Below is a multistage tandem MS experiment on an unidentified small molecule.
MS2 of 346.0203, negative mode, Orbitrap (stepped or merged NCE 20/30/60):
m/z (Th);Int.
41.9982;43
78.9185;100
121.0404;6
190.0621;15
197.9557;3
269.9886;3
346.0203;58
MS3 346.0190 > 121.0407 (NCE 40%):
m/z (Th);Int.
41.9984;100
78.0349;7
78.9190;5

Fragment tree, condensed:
C15H13BrN3O2- -(C9H8BrNO)-> C6H5N2O-
Adduct	[M-H]-
Formula	C15H14BrN3O2
Name	N-{2-[(2-bromobenzoyl)amino]ethyl}isonicotinamide
Smiles	O=C(NCCNC(=O)c1ccccc1Br)c1ccncc1
